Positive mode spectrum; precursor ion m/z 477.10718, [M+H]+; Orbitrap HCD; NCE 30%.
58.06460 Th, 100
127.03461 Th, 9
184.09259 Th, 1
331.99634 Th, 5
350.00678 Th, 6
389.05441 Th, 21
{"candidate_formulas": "C18H22F2N4O5S2 (-0.1 ppm), C24H26ClO4PS (+4.4 ppm), C15H22FN8O3PS2 (+4.4 ppm), C18H19F3N4O6S (+4.5 ppm); 229 CHNOPSFCl formulas within 5 ppm", "formula": "C18H22F2N4O5S2", "fragments": "389.05441 C14H15F2N4O3S2+; 350.00678 C14H9FN3O3S2+; 58.06460 C3H8N+", "smiles": "CC(Oc1cc(NS(=O)(=O)N2CCC2)nc(SCc2cccc(F)c2F)n1)C(O)CO"}
